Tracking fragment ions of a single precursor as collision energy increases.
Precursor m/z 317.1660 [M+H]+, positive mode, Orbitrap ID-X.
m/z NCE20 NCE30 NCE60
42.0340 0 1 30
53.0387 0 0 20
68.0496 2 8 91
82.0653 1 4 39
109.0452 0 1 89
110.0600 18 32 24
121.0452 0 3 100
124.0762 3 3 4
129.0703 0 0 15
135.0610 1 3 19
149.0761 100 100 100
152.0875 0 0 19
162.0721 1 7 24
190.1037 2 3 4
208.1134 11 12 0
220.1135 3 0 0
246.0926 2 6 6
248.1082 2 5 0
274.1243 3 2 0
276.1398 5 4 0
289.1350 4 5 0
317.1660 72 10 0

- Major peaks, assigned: 208.1134 C12H15FNO+; 162.0721 C10H9FN+; 152.0875 C9H11FN+; 149.0761 C10H10F+; 135.0610 C9H8F+; 129.0703 C10H9+; 121.0452 C8H6F+; 110.0600 C6H8NO+
- What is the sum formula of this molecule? C18H21FN2O2
- What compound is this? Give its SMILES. Cc1noc(C)c1CN(C)C(=O)C1(c2cccc(F)c2)CCC1
